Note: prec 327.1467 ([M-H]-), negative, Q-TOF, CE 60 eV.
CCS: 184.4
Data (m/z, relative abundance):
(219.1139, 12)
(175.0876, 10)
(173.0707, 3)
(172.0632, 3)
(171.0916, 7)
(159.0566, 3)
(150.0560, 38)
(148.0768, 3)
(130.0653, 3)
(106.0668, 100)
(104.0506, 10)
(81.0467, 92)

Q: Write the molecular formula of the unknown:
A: C17H20N4O3
Q: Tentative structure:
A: Cc1ccc(NC(=O)c2nc[nH]c2C)cc1C(=O)N1CCOCC1
Q: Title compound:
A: 5-methyl-N-[4-methyl-3-(morpholine-4-carbonyl)phenyl]-1H-imidazole-4-carboxamide
